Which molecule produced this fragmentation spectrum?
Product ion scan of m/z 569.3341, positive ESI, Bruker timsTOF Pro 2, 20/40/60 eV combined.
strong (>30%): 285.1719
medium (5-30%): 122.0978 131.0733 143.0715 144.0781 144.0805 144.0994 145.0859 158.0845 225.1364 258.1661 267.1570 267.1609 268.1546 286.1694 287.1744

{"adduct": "[2M+H]+", "formula": "C16H20N4O", "smiles": "Cc1ccccc1-n1cc(CN2CC(O)C3(CC3)C2)nn1"}
